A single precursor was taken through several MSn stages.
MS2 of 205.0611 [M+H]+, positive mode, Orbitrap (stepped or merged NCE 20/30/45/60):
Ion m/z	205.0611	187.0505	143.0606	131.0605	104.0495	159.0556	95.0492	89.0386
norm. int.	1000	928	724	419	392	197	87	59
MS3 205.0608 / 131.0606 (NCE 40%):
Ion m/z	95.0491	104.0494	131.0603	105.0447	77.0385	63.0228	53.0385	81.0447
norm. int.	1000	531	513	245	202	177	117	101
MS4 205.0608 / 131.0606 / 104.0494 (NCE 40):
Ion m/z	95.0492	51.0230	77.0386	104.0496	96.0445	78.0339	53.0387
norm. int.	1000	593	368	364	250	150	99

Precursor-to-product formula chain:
C10H9N2O3+, minus C2H2O3 gives C8H7N2+, minus CHN gives C7H6N+
1. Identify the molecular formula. C10H8N2O3
2. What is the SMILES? c1nccn1-c1ccc(O)c(C(=O)O)c1
